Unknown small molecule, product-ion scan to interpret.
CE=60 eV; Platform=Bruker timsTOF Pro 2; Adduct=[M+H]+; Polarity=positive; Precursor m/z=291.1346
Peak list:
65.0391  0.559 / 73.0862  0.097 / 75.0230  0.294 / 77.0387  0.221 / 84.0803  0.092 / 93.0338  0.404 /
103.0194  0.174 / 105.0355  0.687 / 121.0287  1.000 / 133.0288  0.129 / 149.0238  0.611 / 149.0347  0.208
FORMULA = C15H18N2O4
SMILES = CCN1CCCN(C(=O)c2cccc(C(=O)O)c2)CC1=O
